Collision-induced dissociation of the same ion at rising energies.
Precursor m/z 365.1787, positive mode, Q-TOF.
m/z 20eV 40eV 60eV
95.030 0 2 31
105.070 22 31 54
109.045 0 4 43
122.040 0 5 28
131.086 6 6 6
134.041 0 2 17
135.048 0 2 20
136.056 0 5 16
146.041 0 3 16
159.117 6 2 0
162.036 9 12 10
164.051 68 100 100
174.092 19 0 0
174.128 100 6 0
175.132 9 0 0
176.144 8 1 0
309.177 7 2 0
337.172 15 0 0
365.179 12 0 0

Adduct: [M+H]+
Fragments: 174.128 C12H16N+, 174.092 C11H12NO+, 109.045 C7H6F+, 105.070 C8H9+, 95.030 C6H4F+
Formula: C21H21FN4O
Smiles: Cc1ccccc1C1CCN(C(=O)c2cn(-c3ccc(F)cc3)nn2)CC1
